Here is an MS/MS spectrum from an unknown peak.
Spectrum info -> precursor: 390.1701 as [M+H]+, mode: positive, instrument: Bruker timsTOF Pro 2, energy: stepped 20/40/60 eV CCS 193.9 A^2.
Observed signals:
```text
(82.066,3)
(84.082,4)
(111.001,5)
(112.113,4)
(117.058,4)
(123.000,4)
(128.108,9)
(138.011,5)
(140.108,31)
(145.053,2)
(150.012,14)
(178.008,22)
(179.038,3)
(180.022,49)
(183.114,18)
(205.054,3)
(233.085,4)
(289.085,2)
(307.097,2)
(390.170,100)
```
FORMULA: C19H24ClN5O2
SMILES: CC1CN(C2CCN(C(=O)c3cn(-c4cccc(Cl)c4)nn3)CC2)CCO1
